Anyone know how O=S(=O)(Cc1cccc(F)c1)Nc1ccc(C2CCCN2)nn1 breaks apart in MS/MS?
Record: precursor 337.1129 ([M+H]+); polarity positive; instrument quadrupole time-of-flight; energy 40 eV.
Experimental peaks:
TALL (30-100%): 109.0452; 204.0941. MEDIUM (5-30%): 70.0651; 124.0561; 135.0873; 244.1252; 256.1250. SHORT (0-5%): 81.0447; 83.0292; 108.0686; 142.0079; 147.0794.
Ion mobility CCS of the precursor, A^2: 173.3
